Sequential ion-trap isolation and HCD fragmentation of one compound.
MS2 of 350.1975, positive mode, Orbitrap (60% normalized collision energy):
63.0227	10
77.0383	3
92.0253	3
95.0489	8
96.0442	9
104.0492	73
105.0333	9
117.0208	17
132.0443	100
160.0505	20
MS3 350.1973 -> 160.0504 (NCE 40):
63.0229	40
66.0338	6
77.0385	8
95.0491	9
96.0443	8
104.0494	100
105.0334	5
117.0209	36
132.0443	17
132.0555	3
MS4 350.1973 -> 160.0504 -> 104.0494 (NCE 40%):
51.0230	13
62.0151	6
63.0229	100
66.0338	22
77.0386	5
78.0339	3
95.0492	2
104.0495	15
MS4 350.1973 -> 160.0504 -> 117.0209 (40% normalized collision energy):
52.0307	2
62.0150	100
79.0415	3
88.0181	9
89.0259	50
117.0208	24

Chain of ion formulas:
C20H24N5O+ -(C12H18N2)-> C8H6N3O+ -(CN2O)-> C7H6N+
C20H24N5O+ -(C12H18N2)-> C8H6N3O+ -(CH3N2)-> C7H3NO+
Fragmented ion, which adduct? [M+H]+
Candidate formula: C20H23N5O
Which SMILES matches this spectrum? Cc1cccc(N2CCN(C(=O)c3ccc4c(c3)nnn4C)CC2)c1C
